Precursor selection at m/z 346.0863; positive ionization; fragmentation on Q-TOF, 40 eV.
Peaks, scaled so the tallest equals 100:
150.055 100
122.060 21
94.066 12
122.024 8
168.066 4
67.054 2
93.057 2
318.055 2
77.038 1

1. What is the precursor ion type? [M+H]+
2. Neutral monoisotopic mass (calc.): 345.0783
3. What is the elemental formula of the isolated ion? C16H16N3O4S+
4. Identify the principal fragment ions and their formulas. 122.060 C7H8NO+; 94.066 C6H8N+
5. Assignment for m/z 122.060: C7H8NO+
6. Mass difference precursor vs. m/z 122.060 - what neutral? C9H8N2O3S
7. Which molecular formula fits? C16H15N3O4S
8. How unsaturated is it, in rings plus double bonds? 11
9. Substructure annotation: benzene ring
10. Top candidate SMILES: CS(=O)(=O)c1ccc(-c2noc(-c3coc(C4CCC4)n3)n2)cc1
